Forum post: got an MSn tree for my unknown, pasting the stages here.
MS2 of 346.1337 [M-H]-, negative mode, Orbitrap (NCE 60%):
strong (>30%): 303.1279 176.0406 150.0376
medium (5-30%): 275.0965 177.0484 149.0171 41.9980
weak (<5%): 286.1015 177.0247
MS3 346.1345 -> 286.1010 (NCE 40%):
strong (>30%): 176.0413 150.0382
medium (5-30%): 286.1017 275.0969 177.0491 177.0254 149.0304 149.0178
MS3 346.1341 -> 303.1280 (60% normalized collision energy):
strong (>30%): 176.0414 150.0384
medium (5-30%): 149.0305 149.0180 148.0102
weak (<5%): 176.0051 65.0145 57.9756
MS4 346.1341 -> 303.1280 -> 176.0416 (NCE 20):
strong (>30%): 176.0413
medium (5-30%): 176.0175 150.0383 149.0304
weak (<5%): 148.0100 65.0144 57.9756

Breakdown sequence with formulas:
C16H20N5O2S- -(CH4N2O)-> C15H16N3OS-
C16H20N5O2S- -(CHNO)-> C15H19N4OS- -(C6H11N2O)-> C9H8N2S-
formula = C16H21N5O2S
smiles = N#Cc1c(NC(=O)CN2CCC(NC(N)=O)C2)sc2c1CCCC2
